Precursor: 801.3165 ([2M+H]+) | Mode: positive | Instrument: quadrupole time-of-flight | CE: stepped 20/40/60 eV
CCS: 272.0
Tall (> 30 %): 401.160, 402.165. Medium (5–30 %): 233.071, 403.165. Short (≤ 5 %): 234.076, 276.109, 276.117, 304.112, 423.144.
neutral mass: 400.1535
formula: C23H20N4O3
rdbe: 16
name: N-[(furan-2-yl)methyl]-2-{N-methyl-1-[2-(pyridin-3-yl)quinolin-4-yl]formamido}acetamide
smiles: CN(CC(=O)NCc1ccco1)C(=O)c1cc(-c2cccnc2)nc2ccccc12
